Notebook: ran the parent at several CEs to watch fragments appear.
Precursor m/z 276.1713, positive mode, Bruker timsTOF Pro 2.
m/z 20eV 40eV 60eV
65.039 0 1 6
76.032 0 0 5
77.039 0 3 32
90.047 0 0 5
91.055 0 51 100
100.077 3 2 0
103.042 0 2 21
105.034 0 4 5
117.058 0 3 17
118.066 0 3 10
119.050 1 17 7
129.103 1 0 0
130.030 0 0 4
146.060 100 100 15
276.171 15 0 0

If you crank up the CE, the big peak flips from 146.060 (C9H8NO+) to 91.055 (C7H7+).
Question: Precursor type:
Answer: [M+H]+
Question: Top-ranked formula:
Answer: C15H21N3O2
Question: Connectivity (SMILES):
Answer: COc1ccc(CNCC2CN(C)CCO2)cc1C#N
